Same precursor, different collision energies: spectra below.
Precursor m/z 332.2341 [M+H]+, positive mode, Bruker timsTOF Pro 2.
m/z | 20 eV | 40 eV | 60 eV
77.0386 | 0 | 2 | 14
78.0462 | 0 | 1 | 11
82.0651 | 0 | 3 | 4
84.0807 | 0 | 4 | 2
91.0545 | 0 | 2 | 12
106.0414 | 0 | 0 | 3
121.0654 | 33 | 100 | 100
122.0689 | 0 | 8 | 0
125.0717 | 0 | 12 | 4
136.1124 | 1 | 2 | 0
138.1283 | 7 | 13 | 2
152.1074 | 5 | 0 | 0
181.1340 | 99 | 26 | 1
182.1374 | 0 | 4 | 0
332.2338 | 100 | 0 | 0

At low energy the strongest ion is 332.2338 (C19H30N3O2+), but at high energy 121.0654 (C8H9O+) outgrows it.
1. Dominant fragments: 181.1340 C10H17N2O+; 138.1283 C9H16N+; 125.0717 C6H9N2O+; 121.0654 C8H9O+; 91.0545 C7H7+; 78.0462 C6H6+; 77.0386 C6H5+
2. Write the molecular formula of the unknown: C19H29N3O2
3. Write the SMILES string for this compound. C=C(C)CN1CCC(NC(=O)N(C)Cc2ccc(OC)cc2)CC1
4. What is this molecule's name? 3-[(4-methoxyphenyl)methyl]-3-methyl-1-[1-(2-methylprop-2-en-1-yl)piperidin-4-yl]urea
